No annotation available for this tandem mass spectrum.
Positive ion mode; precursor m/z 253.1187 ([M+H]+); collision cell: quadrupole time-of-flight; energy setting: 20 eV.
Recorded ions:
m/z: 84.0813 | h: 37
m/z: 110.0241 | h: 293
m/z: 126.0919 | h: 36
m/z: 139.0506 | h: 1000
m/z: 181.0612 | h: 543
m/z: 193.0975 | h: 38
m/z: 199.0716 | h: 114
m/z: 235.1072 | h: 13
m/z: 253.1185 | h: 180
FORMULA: C12H16N2O4
SMILES: OC(=O)CCN(CC1CC1)C(=O)c1ncoc1C
